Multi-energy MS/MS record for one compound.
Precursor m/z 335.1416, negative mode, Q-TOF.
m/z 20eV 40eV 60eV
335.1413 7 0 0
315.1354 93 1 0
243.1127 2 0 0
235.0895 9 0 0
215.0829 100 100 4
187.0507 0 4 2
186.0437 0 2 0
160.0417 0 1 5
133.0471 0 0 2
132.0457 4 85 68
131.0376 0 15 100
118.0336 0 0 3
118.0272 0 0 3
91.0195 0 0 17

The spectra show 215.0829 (C12H11N2O2-) as the strongest signal at low energy, with 131.0376 (C8H5NO-) taking its place at high energy.
1. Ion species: [M-H]-
2. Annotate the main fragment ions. 315.1354 C17H19N2O4-; 215.0829 C12H11N2O2-; 132.0457 C8H6NO-; 131.0376 C8H5NO-; 91.0195 C6H3O-
3. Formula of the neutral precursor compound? C17H21FN2O4
4. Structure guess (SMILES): CCOC(=O)CCN(C(=O)c1ccc(F)c(NC(C)=O)c1)C1CC1
